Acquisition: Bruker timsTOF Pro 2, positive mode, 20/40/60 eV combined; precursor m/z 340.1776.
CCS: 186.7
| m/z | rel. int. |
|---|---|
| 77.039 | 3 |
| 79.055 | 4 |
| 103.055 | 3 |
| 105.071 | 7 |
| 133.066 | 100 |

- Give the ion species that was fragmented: [M+H]+
- What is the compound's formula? C18H21N5O2
- Main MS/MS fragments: 133.066 C9H9O+, 105.071 C8H9+, 79.055 C6H7+
- SMILES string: Nc1nccnc1C(=O)N1CCN(Cc2ccc3c(c2)CCO3)CC1
